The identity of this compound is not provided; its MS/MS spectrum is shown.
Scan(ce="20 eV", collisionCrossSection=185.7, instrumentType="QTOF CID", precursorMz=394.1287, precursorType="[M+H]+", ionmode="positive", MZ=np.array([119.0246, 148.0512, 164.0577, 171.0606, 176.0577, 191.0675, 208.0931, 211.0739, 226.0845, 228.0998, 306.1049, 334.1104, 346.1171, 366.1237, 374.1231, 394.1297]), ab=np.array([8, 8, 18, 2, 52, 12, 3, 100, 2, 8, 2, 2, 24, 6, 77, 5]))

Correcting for [M+H]+, the parent compound comes out at 394.1287 - 1.0073 = 393.1214 Da.
For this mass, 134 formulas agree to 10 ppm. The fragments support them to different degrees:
C13H21FN5O6P +0.2 ppm, 90%
C18H15F4N5O +0.4 ppm, 93%
C11H23F3N5O3PS +0.7 ppm, 90%
Formula C18H15F4N5O matches the most product ion signal (+0.4 ppm, 12 rings plus double bonds).
The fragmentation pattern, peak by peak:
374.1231 C18H15F3N5O+, loss of hydrogen fluoride (FH)
228.0998 C12H13F3N+, loss of C6H3FN4O
176.0577 C7H6N5O+, loss of C11H10F4
164.0577 C6H6N5O+, loss of C12H10F4
Annotated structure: 4-fluoro-1-{1H-[1,2,3]triazolo[4,5-b]pyridine-5-carbonyl}-4-[2-(trifluoromethyl)phenyl]piperidine (C18H15F4N5O), O=C(c1ccc2[nH]nnc2n1)N1CCC(F)(c2ccccc2C(F)(F)F)CC1
